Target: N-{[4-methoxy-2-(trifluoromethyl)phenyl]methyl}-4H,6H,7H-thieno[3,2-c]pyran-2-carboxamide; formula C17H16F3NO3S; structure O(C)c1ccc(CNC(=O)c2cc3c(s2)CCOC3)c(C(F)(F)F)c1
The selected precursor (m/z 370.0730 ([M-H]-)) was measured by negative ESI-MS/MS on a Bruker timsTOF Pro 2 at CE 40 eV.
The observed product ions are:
abundant at m/z 109.012 [C6H5S-],139.023 [C7H7OS-].
less abundant at m/z 186.018 [C8H3F3NO-].
low abundance at m/z 195.013,215.020.
